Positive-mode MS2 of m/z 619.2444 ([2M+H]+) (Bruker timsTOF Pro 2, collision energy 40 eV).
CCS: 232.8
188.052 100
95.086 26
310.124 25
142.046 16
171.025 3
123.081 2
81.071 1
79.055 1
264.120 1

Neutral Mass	309.1176
Formula	C16H17F2NO3
Fragments	188.052 C8H8F2NO2+; 142.046 C7H6F2N+; 95.086 C7H11+
Smiles	O=C(CC1=CCCCC1)NC(C(=O)O)c1cc(F)ccc1F
